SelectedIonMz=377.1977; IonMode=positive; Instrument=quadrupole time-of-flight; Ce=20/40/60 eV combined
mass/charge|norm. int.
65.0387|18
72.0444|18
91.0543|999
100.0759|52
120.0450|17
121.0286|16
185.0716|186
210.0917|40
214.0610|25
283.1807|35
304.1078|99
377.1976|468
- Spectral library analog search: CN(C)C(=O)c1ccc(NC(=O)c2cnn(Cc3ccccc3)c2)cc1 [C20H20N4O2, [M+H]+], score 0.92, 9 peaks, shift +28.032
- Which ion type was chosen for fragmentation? [M+H]+
- Which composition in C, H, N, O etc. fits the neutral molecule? C22H24N4O2
- Precursor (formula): C22H25N4O2+
- Do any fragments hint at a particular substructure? 91.0543 = benzyl/tropylium
- What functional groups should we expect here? amide, benzene ring, pyrazole
- Connectivity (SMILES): CCN(CC)C(=O)c1ccc(NC(=O)c2cnn(Cc3ccccc3)c2)cc1
